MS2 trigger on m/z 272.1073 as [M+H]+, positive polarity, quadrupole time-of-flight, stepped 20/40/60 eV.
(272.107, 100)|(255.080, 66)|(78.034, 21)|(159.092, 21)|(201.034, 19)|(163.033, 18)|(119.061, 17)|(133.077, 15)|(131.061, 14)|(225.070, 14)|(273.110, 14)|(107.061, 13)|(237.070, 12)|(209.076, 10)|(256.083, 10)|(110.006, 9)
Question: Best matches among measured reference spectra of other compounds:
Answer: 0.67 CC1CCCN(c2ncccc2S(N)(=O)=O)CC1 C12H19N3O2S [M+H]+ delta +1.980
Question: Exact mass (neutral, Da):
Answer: 271.0991
Question: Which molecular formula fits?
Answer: C11H17N3O3S
Question: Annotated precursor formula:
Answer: C11H18N3O3S+
Question: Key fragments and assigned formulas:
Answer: 255.080 C11H15N2O3S+; 225.070 C10H13N2O2S+; 163.033 C8H7N2S+; 159.092 C10H11N2+; 133.077 C8H9N2+; 131.061 C8H7N2+; 119.061 C7H7N2+; 78.034 C5H4N+
Question: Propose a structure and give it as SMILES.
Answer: NS(=O)(=O)c1cccnc1N1CCCC(CO)C1
Question: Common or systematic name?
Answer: 2-[3-(hydroxymethyl)piperidin-1-yl]pyridine-3-sulfonamide
